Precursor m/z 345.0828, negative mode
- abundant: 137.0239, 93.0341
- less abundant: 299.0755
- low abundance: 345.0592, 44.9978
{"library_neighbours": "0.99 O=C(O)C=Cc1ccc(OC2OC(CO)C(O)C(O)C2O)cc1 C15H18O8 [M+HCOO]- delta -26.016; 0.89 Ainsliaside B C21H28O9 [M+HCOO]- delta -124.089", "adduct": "[M+HCOO]-", "formula": "C13H16O8", "class": "Organooxygen compounds / Carbohydrates and carbohydrate conjugates", "np_class": "Shikimates and Phenylpropanoids / Phenolic acids (C6-C1) / Simple phenolic acids", "groups": "carboxylic acid; alcohol; glycoside; benzene ring", "smiles": "O=C(O)c1ccc(OC2OC(CO)C(O)C(O)C2O)cc1", "name": "4-(beta-D-glucosyloxy)benzoic acid", "reported_from": "Pinus densiflora, Picea abies, Lithospermum erythrorhizon, Cydonia oblonga and 4 more", "instrument": "Orbitrap ID-X", "collision_energy": "stepped or merged NCE 15/20/60"}
